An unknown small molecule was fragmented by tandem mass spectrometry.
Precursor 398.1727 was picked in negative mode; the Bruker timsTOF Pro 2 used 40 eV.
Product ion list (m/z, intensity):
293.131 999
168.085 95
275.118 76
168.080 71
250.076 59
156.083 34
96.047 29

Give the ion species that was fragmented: [M+HCOO]-
Deduce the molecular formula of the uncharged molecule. C20H23N3O3
Connectivity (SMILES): Cc1cccc(-c2cncc(C(=O)N3CCCC(O)(CC(N)=O)C3)c2)c1
